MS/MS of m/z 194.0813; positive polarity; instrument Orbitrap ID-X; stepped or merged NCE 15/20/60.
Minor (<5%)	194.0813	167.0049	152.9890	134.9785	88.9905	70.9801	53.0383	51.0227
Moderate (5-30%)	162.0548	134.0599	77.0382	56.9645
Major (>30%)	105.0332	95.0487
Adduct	[M+H]+
Formula	C10H11NO3
Precursor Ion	C10H12NO3+
Diagnostic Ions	105.0332 = benzoyl; 77.0382 = phenyl
Class	Benzenoids > Benzene and substituted derivatives
Name	N-Benzoyl-DL-alanine
Smiles	CC(NC(=O)c1ccccc1)C(=O)O
